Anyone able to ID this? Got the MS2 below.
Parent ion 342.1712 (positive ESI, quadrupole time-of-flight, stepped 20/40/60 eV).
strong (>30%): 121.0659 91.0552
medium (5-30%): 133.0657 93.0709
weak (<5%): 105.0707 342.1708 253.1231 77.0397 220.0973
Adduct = [M+H]+
Formula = C20H23NO4
Groups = amide, alcohol, methoxy, benzene ring
Smiles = COc1ccccc1CN(CCO)C(=O)C1OCCc2ccccc21
